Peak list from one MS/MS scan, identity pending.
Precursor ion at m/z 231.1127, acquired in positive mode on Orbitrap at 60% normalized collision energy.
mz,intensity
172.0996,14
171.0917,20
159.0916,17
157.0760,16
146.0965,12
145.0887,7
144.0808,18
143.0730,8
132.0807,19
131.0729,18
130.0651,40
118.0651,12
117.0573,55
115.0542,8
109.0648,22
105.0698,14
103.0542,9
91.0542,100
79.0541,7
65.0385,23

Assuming [M+H]+, subtracting the adduct gives 231.1127 - 1.0073 = 230.1054 Da for the neutral.
Mass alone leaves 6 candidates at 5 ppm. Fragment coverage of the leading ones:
C13H14N2O2 -0.5 ppm, 100%
C5H16ClFN6O -1.7 ppm, 33%
C10H18ClF3 +2.2 ppm, 0%
C8H15ClN6 +3.3 ppm, 33%
C6H14N8S -3.4 ppm, 7%
Unlike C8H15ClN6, C13H14N2O2 can explain m/z 171.0917, namely as C11H11N2+.
Consensus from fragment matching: C13H14N2O2 (-0.5 ppm error, RDBE 8).
How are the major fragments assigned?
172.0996 C11H12N2+, loss of C2H3O2
171.0917 C11H11N2+, loss of C2H4O2
159.0916 C10H11N2+, loss of C3H4O2
157.0760 C10H9N2+, loss of C3H6O2
91.0542 C7H7+, loss of C6H8N2O2
With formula C13H14N2O2, the structure that explains the spectrum is CCc1c(C(=O)O)cnn1-c1cccc(C)c1.
